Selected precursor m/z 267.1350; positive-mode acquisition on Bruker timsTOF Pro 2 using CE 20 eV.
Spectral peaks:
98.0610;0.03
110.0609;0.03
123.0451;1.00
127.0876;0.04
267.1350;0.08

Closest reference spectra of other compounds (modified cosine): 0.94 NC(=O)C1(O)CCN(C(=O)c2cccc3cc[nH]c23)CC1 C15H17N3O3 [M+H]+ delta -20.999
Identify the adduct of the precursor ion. [M+H]+
Deduce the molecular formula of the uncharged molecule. C13H18N2O4
Precursor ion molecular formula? C13H19N2O4+
Enter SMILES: CCc1occc1C(=O)N1CCC(O)(C(N)=O)CC1
